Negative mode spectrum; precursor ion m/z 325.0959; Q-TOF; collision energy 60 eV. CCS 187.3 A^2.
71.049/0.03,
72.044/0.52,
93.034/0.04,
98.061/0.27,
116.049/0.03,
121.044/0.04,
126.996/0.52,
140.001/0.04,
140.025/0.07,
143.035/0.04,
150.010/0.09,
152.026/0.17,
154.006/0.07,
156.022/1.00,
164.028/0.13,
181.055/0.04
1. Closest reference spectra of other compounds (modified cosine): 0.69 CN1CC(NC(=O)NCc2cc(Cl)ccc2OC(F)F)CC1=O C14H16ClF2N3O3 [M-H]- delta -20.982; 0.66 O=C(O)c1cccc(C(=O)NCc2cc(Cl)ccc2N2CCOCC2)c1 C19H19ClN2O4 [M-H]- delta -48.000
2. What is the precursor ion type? [M-H]-
3. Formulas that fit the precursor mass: C15H19ClN2O4 (-0.5 ppm), C10H20Cl2N6O2 (+2.1 ppm), C6H18ClF3N8S (+4.9 ppm), C13H15F5N2O2 (-6.7 ppm), C18H21Cl2F (+8.4 ppm); 64 CHNOPSFCl formulas within 10 ppm
4. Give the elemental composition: C15H19ClN2O4
5. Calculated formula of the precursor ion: C15H18ClN2O4-
6. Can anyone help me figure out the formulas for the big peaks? 164.028 C9H7ClN-, 152.026 C8H7ClN-, 150.010 C8H5ClN-, 98.061 C5H8NO-, 72.044 C3H6NO-
7. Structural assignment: CC(C(=O)O)C(=O)NCc1cc(Cl)ccc1N1CCOCC1
